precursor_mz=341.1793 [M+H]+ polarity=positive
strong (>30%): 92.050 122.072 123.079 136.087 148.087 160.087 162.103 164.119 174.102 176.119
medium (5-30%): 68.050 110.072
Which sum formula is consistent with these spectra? C16H22F2N4O2
Formula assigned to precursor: C16H23F2N4O2+
Fragmentation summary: 176.119 C10H14N3+, 160.087 C9H10N3+, 136.087 C7H10N3+
Unsaturation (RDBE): 7
In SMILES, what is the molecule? O=C(N1CCCC(c2n[nH]c(C3CC3)n2)C1)C(F)(F)C1(O)CCC1
MS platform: Bruker timsTOF Pro 2
Which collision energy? 60 eV
CCS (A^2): 174.5
